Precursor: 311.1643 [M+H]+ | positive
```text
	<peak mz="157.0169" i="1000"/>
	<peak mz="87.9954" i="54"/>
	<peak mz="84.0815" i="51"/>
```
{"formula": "C15H23ClN4O", "diagnostic_ions": "84.0815 = tetrahydropyridinium (piperidine type)", "smiles": "Cc1c(Cl)c(C(=O)N2CCCCC2C2CCNC2)nn1C", "instrument": "Bruker timsTOF Pro 2", "collision_energy": "60 eV"}
